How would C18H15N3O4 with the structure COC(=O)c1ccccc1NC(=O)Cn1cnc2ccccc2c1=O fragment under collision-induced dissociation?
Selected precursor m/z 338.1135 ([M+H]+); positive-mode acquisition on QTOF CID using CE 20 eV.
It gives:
m/z 120.0448 intensity 4 annotation C7H6NO+
m/z 159.0558 intensity 34 annotation C9H7N2O+
m/z 187.0508 intensity 100 annotation C10H7N2O2+
m/z 192.0659 intensity 3 annotation C10H10NO3+
m/z 306.0874 intensity 13 annotation C17H12N3O3+
m/z 338.1141 intensity 42 annotation C18H16N3O4+
CCS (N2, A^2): 182.7
